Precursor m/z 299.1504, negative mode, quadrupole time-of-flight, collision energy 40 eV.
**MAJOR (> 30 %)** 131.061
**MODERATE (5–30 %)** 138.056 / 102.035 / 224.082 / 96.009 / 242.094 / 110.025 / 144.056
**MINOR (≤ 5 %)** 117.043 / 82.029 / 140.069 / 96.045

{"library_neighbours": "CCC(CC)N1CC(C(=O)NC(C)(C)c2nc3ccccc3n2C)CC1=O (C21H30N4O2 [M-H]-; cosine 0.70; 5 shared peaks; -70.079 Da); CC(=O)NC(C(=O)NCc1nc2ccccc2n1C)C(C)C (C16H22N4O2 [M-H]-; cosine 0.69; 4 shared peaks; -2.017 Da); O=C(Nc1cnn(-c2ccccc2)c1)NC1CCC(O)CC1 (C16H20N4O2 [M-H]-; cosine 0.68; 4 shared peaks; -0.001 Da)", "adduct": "[M-H]-", "candidate_formulas": "C8H24N6O4S (-1.0 ppm), C16H20N4O2 (-3.2 ppm), C15H25ClN2O2 (-9.3 ppm); 27 CHNOPSFCl formulas within 10 ppm", "formula": "C16H20N4O2", "smiles": "CCN1CC(C(=O)NCc2nc3ccccc3n2C)CC1=O"}
